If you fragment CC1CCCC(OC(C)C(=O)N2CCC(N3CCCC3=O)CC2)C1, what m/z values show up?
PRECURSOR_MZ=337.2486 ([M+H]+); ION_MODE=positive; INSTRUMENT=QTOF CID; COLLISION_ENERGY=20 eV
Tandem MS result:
[241.1553:100 "C12H21N2O3+"; 337.2491:9 "C19H33N2O3+"; 169.1344:7 "C9H17N2O+"; 223.1448:6 "C12H19N2O2+"; 97.1021:2 "C7H13+"]
